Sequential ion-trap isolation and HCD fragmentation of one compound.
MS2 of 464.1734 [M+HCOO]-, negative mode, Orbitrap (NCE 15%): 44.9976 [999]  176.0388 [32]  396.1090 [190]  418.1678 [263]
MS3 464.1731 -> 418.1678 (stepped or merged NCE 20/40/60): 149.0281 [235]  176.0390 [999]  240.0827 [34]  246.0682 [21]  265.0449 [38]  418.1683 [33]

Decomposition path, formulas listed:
C24H23FN5O4- -(CH2O2)-> C23H21FN5O2-
formula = C23H22FN5O2
smiles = O=C(NCCCn1ccnc1)c1nn(-c2ccc(F)cc2)cc1OCc1ccccc1
